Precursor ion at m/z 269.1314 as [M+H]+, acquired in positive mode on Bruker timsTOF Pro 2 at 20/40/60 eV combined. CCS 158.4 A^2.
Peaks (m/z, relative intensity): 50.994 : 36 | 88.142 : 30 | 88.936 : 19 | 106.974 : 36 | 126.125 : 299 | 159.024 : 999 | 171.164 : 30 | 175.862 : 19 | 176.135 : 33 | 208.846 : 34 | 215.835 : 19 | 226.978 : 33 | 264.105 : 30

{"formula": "C13H20N2O2S", "smiles": "CCC1CCCCC1NS(=O)(=O)c1cccnc1"}
